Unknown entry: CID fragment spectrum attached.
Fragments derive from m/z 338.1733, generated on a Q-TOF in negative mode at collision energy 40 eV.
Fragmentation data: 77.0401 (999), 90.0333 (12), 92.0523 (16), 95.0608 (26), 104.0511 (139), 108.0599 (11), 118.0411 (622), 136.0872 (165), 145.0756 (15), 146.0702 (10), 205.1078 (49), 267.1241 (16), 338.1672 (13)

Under [M-H]-, neutral M equals 338.1733 + 1.0073 = 339.1806 Da.
Of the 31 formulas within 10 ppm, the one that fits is C17H21N7O (-0.5 ppm, RDBE 11).
Product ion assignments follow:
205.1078 C10H13N4O-, loss of C7H7N3
136.0872 C7H10N3-, loss of C10H10N4O
118.0411 C6H4N3-, loss of C11H16N4O
We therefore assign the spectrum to CC(NC(=O)Cn1nnc2ccccc21)c1nnc2n1CCCCC2, a compound of formula C17H21N7O.
